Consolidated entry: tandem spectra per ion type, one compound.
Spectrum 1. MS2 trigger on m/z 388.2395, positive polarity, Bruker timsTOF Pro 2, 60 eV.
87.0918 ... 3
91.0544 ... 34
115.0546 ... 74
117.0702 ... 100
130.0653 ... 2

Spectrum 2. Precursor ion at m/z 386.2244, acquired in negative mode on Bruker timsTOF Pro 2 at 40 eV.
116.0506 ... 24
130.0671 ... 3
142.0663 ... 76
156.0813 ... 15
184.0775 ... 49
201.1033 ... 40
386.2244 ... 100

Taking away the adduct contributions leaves 387.2322 from 388.2395 as [M+H]+, 387.2317 from 386.2244 as [M-H]-.
Formula: C25H29N3O
Fragments: from the [M-H]- precursor, 201.1033 C12H13N2O-, 184.0775 C12H10NO-, 156.0813 C11H10N-, 142.0663 C10H8N-, 116.0506 C8H6N-
Smiles: O=C(CCCc1c[nH]c2ccccc12)N1CCN(CC=Cc2ccccc2)CC1
